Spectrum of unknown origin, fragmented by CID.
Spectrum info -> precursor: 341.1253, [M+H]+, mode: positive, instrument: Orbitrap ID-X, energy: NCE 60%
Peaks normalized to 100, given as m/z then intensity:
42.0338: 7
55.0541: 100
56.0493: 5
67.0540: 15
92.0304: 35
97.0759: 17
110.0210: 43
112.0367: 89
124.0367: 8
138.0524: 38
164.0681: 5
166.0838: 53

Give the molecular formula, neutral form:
C12H19F3N4O2S
Q: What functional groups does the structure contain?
tertiary amine, sulfonamide, piperidine, pyrazole, trifluoromethyl
What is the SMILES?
c1(S(=O)(=O)NC2CCN(CC(F)(F)F)CC2)c(C)cnn1C
